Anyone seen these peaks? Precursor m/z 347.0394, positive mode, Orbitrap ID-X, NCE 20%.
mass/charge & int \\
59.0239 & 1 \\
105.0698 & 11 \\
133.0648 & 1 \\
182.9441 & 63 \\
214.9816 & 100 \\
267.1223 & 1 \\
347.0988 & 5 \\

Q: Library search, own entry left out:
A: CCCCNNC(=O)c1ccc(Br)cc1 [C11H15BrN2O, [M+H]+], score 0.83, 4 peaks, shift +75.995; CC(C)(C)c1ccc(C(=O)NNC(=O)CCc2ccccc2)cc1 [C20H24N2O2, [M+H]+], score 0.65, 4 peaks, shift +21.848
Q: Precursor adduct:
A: [M+H]+
Q: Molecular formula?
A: C16H15BrN2O2
Q: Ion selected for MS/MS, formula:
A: C16H16BrN2O2+
Q: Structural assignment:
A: O=C(CCc1ccccc1)NNC(=O)c1ccccc1Br
Q: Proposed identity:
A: 2-bromo-N'-(3-phenylpropanoyl)benzohydrazide
